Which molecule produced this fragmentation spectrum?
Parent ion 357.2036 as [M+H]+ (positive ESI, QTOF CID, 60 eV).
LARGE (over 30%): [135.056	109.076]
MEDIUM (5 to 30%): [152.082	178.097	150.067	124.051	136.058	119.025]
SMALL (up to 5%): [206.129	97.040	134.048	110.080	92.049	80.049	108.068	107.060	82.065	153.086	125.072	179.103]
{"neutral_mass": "356.1961", "fragments": "178.097 C9H12N3O+, 152.082 C7H10N3O+, 150.067 C7H8N3O+, 135.056 C7H7N2O+, 109.076 C6H9N2+", "formula": "C18H24N6O2", "groups": "aniline nitrogen, urea, pyridine, piperidine", "smiles": "N1(c2nccn(CC)c2=O)CCC(NC(=O)Nc2ccnc(C)c2)CC1"}
